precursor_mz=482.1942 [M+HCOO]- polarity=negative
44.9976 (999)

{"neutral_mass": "437.1976", "formula": "C22H24FN7O2", "groups": "amide; lactam; benzene ring; aryl fluoride", "smiles": "O=C(C1CC(=O)N(C)C1)N1CCCN(c2ccc3nnc(-c4cccc(F)c4)n3n2)CC1", "instrument": "Orbitrap ID-X", "collision_energy": "20% (normalized)"}
